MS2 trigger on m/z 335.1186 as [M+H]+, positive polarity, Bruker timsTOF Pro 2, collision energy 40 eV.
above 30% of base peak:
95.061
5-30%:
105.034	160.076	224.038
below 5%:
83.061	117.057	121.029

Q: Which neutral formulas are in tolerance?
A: C15H15F5N2O (+2.6 ppm), C15H18N4O3S (+4.1 ppm), C12H19F5N2OS (-7.5 ppm), C17H19ClN2O3 (+8.7 ppm); 77 CHNOPSFCl formulas within 10 ppm
Q: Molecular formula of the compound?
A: C15H18N4O3S
Q: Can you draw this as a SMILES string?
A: C=CCNS(=O)(=O)c1ccc(C(=O)NCc2nccn2C)cc1
